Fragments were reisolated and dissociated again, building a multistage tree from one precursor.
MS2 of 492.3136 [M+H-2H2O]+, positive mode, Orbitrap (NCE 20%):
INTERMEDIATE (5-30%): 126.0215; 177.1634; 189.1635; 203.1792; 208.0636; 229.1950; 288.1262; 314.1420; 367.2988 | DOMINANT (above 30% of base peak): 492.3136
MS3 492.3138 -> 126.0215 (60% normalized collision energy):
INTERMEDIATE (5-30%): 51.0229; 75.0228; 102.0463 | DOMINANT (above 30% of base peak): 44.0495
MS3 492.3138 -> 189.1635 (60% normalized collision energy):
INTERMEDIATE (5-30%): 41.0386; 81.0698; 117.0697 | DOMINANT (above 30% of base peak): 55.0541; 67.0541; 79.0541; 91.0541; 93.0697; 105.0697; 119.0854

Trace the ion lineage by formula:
C28H46NO4S+ -(C26H38O)-> C2H8NO3S+
C28H46NO4S+ -(C14H25NO4S)-> C14H21+
Question: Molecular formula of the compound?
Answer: C28H49NO6S
Question: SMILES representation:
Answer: CCC1C(O)C2C3CCC(C(C)CCC(=O)NCCS(=O)(=O)O)C3(C)CCC2C2(C)CCC(O)CC12
Question: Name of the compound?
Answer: Tauro-Obeticholic acid
